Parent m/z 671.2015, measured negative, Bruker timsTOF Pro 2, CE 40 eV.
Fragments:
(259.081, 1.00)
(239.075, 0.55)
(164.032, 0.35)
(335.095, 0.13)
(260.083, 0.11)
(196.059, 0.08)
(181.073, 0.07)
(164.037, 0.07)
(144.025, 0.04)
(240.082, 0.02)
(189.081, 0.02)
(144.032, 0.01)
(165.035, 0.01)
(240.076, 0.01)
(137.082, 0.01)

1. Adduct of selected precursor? [2M-H]-
2. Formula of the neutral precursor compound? C12H15F3N4O4
3. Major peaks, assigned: 259.081 C10H10F3N4O-; 239.075 C10H9F2N4O-; 181.073 C7H9N4O2-
4. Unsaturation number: 6
5. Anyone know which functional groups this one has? carboxylic acid, amide, methoxy, trifluoromethyl
6. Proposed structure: COC(CC(=O)N1Cc2nnc(C)n2CC1C(=O)O)C(F)(F)F
7. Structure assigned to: 3-methyl-7-(4,4,4-trifluoro-3-methoxybutanoyl)-5H,6H,7H,8H-[1,2,4]triazolo[4,3-a]pyrazine-6-carboxylic acid
